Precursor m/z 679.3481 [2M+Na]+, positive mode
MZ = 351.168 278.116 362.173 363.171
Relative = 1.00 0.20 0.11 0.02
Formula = C19H24N2O3
Precursor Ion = C38H48N4NaO6+
Fragments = 351.168 C19H24N2NaO3+; 278.116 C16H17NNaO2+
Smiles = CNC(=O)CC1(O)CCCN(C(=O)c2ccc3c(c2)CCC=C3)C1
Name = 2-[1-(7,8-dihydronaphthalene-2-carbonyl)-3-hydroxypiperidin-3-yl]-N-methylacetamide
Instrument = Bruker timsTOF Pro 2
Collision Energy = 60 eV
Ccs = 259.9
